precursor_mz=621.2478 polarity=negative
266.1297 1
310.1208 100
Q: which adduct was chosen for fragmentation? [2M-H]-
State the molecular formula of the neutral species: C17H17N3O3
Ion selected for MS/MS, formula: C34H33N6O6-
Fragment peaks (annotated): 310.1208 C17H16N3O3-
SMILES: O=C(O)C1CCCN(C(=O)c2cnc(-c3ccccc3)nc2)C1
Compound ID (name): 1-(2-phenylpyrimidine-5-carbonyl)piperidine-3-carboxylic acid
Instrument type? Bruker timsTOF Pro 2
Energy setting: 20 eV
Collision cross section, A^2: 242.5
